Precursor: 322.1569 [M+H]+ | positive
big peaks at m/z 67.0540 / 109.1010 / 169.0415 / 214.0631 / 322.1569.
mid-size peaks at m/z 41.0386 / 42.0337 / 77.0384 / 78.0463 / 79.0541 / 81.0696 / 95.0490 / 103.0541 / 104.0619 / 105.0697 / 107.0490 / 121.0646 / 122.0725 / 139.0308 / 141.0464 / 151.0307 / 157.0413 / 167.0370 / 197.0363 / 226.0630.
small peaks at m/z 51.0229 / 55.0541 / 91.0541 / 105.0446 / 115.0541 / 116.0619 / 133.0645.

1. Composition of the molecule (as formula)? C18H24ClNO2
2. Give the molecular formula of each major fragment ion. 214.0631 C10H13ClNO2+; 169.0415 C9H10ClO+; 109.1010 C8H13+; 103.0541 C8H7+; 67.0540 C5H7+
3. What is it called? 2-(4-chloro-3,5-dimethylphenoxy)-N-[2-(1-cyclohexen-1-yl)ethyl]acetamide
4. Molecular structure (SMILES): Cc1cc(OCC(=O)NCCC2=CCCCC2)cc(C)c1Cl
5. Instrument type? Orbitrap ID-X, MSn scans merged into one pseudo-MS2
6. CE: NCE 20/30/40/60 merged
